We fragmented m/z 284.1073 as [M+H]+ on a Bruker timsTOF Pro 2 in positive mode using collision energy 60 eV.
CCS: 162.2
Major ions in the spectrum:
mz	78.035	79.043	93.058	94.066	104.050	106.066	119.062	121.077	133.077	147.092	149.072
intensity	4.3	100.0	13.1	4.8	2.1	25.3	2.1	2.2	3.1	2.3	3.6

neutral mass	283.0991
precursor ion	C12H18N3O3S+
fragments	149.072 C8H9N2O+; 94.066 C6H8N+; 93.058 C6H7N+; 79.043 C5H5N+; 78.035 C5H4N+
formula	C12H17N3O3S
rdbe	6
groups	amide; sulfonamide; pyridine
smiles	CS(=O)(=O)N1CCCN(C(=O)c2ccncc2)CC1
